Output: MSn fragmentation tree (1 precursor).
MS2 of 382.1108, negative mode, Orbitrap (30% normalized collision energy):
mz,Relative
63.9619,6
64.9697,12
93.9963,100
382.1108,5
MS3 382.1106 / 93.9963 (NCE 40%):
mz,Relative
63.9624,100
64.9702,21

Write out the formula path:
C16H21ClN5O2S-, minus C15H17ClN4 gives CH4NO2S-
- Which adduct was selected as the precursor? [M-H]-
- MolecularFormula: C16H22ClN5O2S
- Which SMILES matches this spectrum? CNS(=O)(=O)C1CCN(Cc2nnc(-c3ccc(Cl)cc3)n2C)CC1
